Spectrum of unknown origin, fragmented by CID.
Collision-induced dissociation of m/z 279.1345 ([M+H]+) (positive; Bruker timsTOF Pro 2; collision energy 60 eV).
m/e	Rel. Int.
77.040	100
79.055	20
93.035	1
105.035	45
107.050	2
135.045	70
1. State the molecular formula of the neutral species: C14H18N2O4
2. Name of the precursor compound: (2R,3S)-4-[(1,3-dioxaindan-4-yl)methyl]-2-methylmorpholine-3-carboxamide
3. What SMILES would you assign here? CC1OCCN(Cc2cccc3c2OCO3)C1C(N)=O
